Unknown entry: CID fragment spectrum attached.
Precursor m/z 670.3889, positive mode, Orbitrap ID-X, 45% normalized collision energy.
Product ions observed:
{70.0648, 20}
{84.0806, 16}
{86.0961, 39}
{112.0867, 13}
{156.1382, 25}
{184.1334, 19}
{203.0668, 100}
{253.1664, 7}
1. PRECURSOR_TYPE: [M+H]+
2. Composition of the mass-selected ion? C35H50F2N7O4+
3. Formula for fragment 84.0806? C5H10N+
4. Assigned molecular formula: C35H49F2N7O4
5. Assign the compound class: Amino acids, peptides, and analogues
6. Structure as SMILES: C(N)(N)=NCCCC(NC(=O)C(CC)(CC)NC(=O)C(C)C)C(=O)NC1(C(=O)NC(c2ccc(F)cc2)c2ccc(F)cc2)CCCC1
